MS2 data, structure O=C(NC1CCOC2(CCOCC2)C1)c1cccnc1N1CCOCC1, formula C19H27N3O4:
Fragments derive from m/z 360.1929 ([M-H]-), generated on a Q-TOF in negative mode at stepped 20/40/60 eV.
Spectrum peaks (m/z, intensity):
94.0294 100% (C5H4NO-)
119.0618 24% (C7H7N2-)
291.1362 13% (C15H19N2O4-)
360.1956 51% (C19H26N3O4-)
CCS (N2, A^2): 189.7
